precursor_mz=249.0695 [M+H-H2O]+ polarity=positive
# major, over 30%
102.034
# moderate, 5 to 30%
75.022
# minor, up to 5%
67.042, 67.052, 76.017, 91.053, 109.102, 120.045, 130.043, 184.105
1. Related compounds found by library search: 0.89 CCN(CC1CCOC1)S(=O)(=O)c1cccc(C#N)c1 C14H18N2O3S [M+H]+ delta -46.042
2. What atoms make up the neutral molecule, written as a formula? C12H14N2O3S
3. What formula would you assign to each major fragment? 102.034 C7H4N+; 75.022 C6H3+
4. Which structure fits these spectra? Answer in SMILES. CC1(O)CC(NS(=O)(=O)c2cccc(C#N)c2)C1
5. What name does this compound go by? 3-cyano-N-[(1r,3s)-3-hydroxy-3-methylcyclobutyl]benzene-1-sulfonamide
6. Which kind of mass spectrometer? Bruker timsTOF Pro 2
7. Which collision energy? 40 eV
8. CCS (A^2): 157.3
